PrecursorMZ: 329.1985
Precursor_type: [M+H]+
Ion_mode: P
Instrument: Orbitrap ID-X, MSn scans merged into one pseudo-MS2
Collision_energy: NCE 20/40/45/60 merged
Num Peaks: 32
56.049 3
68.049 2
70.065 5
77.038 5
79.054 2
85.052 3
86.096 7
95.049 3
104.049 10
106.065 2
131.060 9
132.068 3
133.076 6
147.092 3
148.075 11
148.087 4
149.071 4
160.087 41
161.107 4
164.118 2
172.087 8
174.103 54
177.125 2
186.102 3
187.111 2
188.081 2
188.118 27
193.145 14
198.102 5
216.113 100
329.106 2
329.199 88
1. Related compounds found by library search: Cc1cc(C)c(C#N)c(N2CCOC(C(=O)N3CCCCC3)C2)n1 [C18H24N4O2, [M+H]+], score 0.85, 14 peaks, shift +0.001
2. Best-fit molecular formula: C18H24N4O2
3. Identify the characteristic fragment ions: 77.038 = phenyl
4. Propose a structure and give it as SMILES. C1(n2cc(NC(=O)NCCCc3ccccc3)cn2)CCOCC1
